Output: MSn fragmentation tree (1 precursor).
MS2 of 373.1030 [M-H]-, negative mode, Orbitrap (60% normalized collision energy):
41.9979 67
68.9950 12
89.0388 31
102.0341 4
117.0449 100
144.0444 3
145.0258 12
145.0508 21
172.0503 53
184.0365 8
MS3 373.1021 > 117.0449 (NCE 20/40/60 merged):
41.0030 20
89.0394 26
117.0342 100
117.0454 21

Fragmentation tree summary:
C17H12F3N6O- -(C10H7F3N4O)-> C7H5N2-
MolecularFormula: C17H13F3N6O
Give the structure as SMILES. O=C(Cn1nnc(-c2ccccc2)n1)NN=Cc1ccccc1C(F)(F)F
